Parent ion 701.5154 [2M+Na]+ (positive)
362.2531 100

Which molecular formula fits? C17H33N5O2
Interpreted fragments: 362.2531 C17H33N5NaO2+
MS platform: Bruker timsTOF Pro 2
CE: 40 eV
CCS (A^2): 266.1
